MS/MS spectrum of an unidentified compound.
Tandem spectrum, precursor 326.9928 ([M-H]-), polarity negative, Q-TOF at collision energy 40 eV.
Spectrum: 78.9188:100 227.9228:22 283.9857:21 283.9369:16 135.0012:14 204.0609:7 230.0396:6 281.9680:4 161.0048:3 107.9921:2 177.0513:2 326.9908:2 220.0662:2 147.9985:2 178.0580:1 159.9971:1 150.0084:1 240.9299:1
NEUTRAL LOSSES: CHNO (isocyanic acid) to 283.9857
DIAGNOSTIC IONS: 78.9188 = bromide
FORMULA: C11H13BrN4OS
GROUPS: amide, aniline nitrogen, thiophene, pyrimidine, aryl bromide
SMILES: c1nc(NC(C(N)=O)C(C)C)c2sc(Br)cc2n1
NAME: (2S)-2-({6-bromothieno[3,2-d]pyrimidin-4-yl}amino)-3-methylbutanamide
